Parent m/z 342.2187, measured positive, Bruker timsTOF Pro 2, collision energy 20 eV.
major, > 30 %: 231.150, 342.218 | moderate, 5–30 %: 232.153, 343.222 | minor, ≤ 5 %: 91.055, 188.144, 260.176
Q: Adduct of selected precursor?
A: [M+H]+
Q: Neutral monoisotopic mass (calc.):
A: 341.2103
Q: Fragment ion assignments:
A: 231.150 C14H19N2O+
Q: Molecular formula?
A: C20H27N3O2
Q: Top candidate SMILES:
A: c1ccoc1CN(C)C(=O)NCC1CCN(Cc2ccccc2)CC1
